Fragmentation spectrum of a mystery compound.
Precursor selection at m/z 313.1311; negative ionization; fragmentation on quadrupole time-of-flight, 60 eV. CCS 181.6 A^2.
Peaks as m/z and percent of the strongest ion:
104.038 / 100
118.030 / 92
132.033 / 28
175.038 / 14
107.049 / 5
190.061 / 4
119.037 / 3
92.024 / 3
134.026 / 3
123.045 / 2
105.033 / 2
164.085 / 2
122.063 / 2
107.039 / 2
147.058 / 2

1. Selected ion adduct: [M-H]-
2. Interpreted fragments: 190.061 C9H8N3O2-, 132.033 C7H4N2O-, 119.037 C5H3N4-, 107.049 C7H7O-, 104.038 C6H4N2-
3. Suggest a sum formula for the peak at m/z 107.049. C7H7O-
4. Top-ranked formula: C16H18N4O3
5. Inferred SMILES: COc1cccc(-c2noc(NC3CC(=O)N(C4CC4)C3)n2)c1
